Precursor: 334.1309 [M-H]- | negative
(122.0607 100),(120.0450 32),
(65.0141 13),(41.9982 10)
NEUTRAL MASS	335.1382
FORMULA	C18H17N5O2
FRAGMENTS	122.0607 C7H8NO-; 120.0450 C7H6NO-; 41.9982 CNO-
DIAGNOSTIC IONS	41.9982 = cyanate
SMILES	Cc1ccc(O)cc1Nc1ccnc(Nc2cccc(C(N)=O)c2)n1
NAME	Lck inhibitor 2
INSTRUMENT	Orbitrap ID-X
COLLISION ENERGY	60% (normalized)
